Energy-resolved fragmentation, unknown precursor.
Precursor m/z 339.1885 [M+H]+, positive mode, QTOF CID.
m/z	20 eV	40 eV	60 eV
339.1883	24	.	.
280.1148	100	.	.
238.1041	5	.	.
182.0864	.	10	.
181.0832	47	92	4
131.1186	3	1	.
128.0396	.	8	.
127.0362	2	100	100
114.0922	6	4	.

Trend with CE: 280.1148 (C15H16F2NO2+) dominant early, 127.0362 (C7H5F2+) dominant late.
fragments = 280.1148 C15H16F2NO2+, 181.0832 C11H11F2+, 127.0362 C7H5F2+
formula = C18H24F2N2O2
smiles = CC(C)NC(=O)CCNC(=O)C1(c2ccc(F)cc2F)CCCC1
